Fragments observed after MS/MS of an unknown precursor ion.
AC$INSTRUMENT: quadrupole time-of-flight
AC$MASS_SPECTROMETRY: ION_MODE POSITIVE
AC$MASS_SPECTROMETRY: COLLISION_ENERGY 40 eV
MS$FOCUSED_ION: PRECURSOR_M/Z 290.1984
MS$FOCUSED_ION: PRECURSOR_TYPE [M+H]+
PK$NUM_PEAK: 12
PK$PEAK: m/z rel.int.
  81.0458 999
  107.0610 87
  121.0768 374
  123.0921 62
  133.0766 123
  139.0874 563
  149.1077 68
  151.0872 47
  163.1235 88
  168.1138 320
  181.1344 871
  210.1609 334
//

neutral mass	289.1903
formula	C15H23N5O
groups	alcohol, tertiary amine, pyrrolidine, imidazole, pyrazole
smiles	CC(C)n1cc(C2CN(Cc3cnc[nH]3)CC2CO)cn1
name	[(3S,4R)-1-[(1H-imidazol-5-yl)methyl]-4-[1-(propan-2-yl)-1H-pyrazol-4-yl]pyrrolidin-3-yl]methanol
